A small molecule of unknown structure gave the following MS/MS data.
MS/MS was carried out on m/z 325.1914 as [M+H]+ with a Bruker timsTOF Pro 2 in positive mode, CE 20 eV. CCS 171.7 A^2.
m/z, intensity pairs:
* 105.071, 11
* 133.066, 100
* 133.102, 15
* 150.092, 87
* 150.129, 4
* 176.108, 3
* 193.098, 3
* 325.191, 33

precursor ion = C20H25N2O2+
formula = C20H24N2O2
rdbe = 10
smiles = Cc1ccccc1CC(C)NC(=O)NCC1COc2ccccc21
